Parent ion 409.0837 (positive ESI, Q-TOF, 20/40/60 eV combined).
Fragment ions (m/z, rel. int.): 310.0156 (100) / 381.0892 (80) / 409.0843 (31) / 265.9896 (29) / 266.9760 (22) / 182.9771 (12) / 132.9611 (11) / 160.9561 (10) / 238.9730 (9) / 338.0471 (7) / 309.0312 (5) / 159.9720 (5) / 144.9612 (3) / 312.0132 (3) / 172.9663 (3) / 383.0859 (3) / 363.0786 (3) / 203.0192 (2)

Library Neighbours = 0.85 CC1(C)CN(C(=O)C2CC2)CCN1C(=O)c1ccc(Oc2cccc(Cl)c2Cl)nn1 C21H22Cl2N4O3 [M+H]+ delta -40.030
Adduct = [M+H]+
Formula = C18H18Cl2N4O3
Fragments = 381.0892 C17H19Cl2N4O2+, 310.0156 C13H10Cl2N3O2+, 265.9896 C11H6Cl2N3O+
Rdbe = 11
Groups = amide; lactam; benzene ring; piperazine; aryl chloride
Smiles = CCCC1C(=O)NCCN1C(=O)c1ccc(Oc2cccc(Cl)c2Cl)nn1
